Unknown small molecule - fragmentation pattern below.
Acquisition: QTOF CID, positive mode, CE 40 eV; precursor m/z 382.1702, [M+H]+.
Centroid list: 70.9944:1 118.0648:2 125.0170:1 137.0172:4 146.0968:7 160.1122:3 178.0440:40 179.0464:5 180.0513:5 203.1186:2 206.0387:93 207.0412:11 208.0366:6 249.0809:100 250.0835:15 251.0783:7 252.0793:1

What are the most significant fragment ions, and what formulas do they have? 249.0809 C11H13N4OS+; 206.0387 C9H8N3OS+; 178.0440 C8H8N3S+; 146.0968 C10H12N+; 137.0172 C6H5N2S+
Calculated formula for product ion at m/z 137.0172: C6H5N2S+
Formula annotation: C20H23N5OS
Number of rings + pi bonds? 12
Functional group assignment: amide; aniline nitrogen; benzene ring; pyrazole; thiazole
Resolved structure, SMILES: Cc1nc(-c2cnn(C)c2)sc1C(=O)NCCN1c2ccccc2CC1C
